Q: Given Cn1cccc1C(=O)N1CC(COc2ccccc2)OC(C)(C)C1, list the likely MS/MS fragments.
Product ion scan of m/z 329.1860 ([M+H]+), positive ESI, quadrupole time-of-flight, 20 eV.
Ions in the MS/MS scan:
BEGIN PEAKS
108.0449 : 100
329.1867 : 63
258.1132 : 7
133.0654 : 7
235.1449 : 7
178.0871 : 5
204.1389 : 4
311.1761 : 4
END PEAKS
Collision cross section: 175.0
